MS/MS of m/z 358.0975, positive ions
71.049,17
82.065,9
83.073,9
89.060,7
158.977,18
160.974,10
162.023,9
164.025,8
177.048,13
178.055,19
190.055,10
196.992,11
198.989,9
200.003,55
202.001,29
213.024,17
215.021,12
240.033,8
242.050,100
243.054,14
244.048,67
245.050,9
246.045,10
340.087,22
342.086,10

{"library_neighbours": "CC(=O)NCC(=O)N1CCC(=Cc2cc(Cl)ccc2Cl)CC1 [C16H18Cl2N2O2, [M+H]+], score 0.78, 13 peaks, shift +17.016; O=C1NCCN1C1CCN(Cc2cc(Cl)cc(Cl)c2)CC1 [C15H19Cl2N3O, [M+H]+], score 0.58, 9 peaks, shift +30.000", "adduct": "[M+H]+", "neutral_mass": "357.0898", "formula": "C17H21Cl2NO3", "precursor_ion": "C17H22Cl2NO3+", "smiles": "CC(CO)(CO)C(=O)N1CCC(=Cc2cc(Cl)ccc2Cl)CC1", "instrument": "Bruker timsTOF Pro 2", "collision_energy": "40 eV", "ccs": "186.0"}
